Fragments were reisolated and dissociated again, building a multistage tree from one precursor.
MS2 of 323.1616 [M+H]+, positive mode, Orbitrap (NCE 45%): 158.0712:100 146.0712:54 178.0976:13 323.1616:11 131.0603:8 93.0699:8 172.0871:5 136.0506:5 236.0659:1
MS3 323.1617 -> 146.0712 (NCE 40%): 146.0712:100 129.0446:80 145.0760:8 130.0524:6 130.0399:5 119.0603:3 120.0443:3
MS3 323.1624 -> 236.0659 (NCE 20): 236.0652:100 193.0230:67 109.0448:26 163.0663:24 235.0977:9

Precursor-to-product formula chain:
C17H19N6O+ -(C9H11N3O)-> C8H8N3+
1. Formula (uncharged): C17H18N6O
2. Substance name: 3-[3-cyclopropyl-1-(quinazolin-4-yl)pyrrolidin-2-yl]-4,5-dihydro-1H-1,2,4-triazol-5-one
3. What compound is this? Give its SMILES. O=c1[nH]nc(C2C(C3CC3)CCN2c2ncnc3ccccc23)[nH]1
